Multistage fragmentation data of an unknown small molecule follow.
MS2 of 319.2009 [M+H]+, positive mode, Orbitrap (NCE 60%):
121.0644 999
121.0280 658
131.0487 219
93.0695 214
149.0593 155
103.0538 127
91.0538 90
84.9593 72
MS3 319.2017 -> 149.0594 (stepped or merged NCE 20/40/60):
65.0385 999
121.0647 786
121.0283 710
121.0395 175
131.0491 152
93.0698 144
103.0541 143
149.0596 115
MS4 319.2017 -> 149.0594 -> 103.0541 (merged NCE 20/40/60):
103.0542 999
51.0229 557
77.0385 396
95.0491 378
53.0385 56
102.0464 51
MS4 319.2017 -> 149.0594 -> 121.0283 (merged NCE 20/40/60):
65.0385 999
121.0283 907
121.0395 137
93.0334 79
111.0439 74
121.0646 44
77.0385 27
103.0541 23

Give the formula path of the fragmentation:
C18H27N2O3+ -(C9H18N2O)-> C9H9O2+ -(CH2O2)-> C8H7+
C18H27N2O3+ -(C9H18N2O)-> C9H9O2+ -(C2H4)-> C7H5O2+
formula	C18H26N2O3
smiles	C(C)Oc1ccccc1C(=O)N1CCN(CC(O)C2CC2)CC1
